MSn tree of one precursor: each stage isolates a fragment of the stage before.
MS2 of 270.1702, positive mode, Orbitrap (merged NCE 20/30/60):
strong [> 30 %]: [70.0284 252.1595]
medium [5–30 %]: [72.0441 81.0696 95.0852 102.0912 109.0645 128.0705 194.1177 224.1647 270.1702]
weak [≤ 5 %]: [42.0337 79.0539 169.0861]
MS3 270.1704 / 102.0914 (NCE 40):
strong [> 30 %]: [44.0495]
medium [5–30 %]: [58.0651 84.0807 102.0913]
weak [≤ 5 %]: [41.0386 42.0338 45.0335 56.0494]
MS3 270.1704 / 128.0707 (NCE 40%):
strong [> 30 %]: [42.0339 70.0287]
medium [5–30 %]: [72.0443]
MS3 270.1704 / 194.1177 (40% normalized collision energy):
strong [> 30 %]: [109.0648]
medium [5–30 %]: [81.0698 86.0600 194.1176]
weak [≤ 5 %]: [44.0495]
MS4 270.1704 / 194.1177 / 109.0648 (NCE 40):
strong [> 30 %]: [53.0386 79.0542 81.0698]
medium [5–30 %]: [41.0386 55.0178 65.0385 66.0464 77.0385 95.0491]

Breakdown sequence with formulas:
C14H24NO4+, minus C9H12O3 gives C5H12NO+
C14H24NO4+, minus C8H14O2 gives C6H10NO2+
C14H24NO4+, minus C3H8O2 gives C11H16NO2+, minus C4H7NO gives C7H9O+
- What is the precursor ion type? [M+H]+
- Elemental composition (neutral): C14H23NO4
- Structure, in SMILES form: CC1COCCN1C(=O)CC1(CC(=O)O)CCCC1
